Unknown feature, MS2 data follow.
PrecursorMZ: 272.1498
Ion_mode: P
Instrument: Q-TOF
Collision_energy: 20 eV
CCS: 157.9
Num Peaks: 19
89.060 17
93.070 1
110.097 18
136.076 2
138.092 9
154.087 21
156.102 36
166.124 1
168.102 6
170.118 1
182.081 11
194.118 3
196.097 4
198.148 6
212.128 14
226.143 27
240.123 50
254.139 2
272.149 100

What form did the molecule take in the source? [M+H]+
What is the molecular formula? C13H21NO5
Enter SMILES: COCC(OC)C(=O)N1CC2CCCC2(C(=O)O)C1
